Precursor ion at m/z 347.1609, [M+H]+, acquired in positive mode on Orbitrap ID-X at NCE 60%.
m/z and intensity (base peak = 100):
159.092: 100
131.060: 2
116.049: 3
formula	C19H18N6O
smiles	c1ccc2c(c1)nc(CCNC(=O)c1cc(-c3ccccn3)n[nH]1)n2C
